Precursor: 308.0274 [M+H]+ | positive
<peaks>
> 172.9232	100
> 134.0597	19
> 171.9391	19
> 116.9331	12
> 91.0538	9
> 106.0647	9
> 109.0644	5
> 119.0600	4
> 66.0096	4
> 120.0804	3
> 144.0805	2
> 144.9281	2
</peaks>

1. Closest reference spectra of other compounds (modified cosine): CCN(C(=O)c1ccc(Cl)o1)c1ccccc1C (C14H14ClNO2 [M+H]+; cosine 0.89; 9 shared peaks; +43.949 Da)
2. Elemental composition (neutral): C14H14BrNO2
3. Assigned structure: CCN(C(=O)c1ccc(Br)o1)c1cccc(C)c1
4. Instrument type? Orbitrap ID-X
5. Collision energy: 60% (normalized)
